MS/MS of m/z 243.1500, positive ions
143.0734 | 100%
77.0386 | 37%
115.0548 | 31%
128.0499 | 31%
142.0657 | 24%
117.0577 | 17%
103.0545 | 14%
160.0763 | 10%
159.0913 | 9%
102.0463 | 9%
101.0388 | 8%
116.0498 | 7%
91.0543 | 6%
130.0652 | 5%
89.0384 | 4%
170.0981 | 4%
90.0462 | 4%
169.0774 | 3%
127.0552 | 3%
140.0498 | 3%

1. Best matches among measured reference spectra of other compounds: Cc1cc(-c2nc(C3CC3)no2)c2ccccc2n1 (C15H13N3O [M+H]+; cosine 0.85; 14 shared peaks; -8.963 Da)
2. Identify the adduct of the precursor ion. [M+H]+
3. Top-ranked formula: C15H18N2O
4. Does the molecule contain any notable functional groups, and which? amide; benzene ring; pyridine
5. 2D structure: Cc1cc(C(=O)NCC(C)C)c2ccccc2n1
6. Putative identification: 2-methyl-N-(2-methylpropyl)quinoline-4-carboxamide
7. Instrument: Bruker timsTOF Pro 2
8. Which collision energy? 60 eV
9. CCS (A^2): 161.1
